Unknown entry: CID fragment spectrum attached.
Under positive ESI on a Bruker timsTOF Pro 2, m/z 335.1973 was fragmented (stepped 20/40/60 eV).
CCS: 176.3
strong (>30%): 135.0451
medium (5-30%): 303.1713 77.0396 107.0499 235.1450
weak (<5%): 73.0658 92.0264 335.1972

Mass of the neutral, [M+H]+ basis: 335.1973 - 1.0073 = 334.1900 Da
Considering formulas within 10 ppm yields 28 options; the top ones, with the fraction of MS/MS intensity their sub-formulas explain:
C18H26N2O4 +2.3 ppm, 100%
C16H23FN6O -5.1 ppm, 90%
C18H27ClN4 -7.2 ppm, 84%
C23H26O2 -9.7 ppm, 86%
The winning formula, C18H26N2O4, shows a +2.3 ppm deviation and RDBE 7.
The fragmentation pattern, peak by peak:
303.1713 C17H23N2O3+, loss of methanol (CH4O)
235.1450 C13H19N2O2+, loss of C5H8O2
135.0451 C8H7O2+, loss of C10H20N2O2; methylenedioxybenzyl or methoxybenzoyl
107.0499 C7H7O+, loss of C11H20N2O3
92.0264 C6H4O+, loss of C12H23N2O3
77.0396 C6H5+, loss of C12H22N2O4; phenyl
73.0658 C4H9O+, loss of C14H18N2O3
Portions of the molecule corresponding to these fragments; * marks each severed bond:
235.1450 *N1CCCN(C(=O)c2ccc(OC)cc2)CC1
135.0451 *C(=O)c1ccc(OC)cc1
107.0499 *c1ccc(OC)cc1
92.0264 *Oc1ccc(*)cc1
Output: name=2-methoxy-1-[4-(4-methoxybenzoyl)-1,4-diazepan-1-yl]-2-methylpropan-1-one; formula=C18H26N2O4; smiles=C(C)(C)(OC)C(=O)N1CCCN(C(=O)c2ccc(OC)cc2)CC1
